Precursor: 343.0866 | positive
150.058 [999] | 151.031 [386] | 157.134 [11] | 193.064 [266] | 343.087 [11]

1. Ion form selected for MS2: [M+H]+
2. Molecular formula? C15H19ClN2O3S
3. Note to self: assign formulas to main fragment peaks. 193.064 C6H13N2O3S+, 151.031 C9H8Cl+, 150.058 C5H12NO2S+
4. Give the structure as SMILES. O=C(NC1CCc2c(Cl)cccc21)N1CCCS(=O)(=O)CC1
5. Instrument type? Orbitrap ID-X
6. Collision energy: NCE 15%
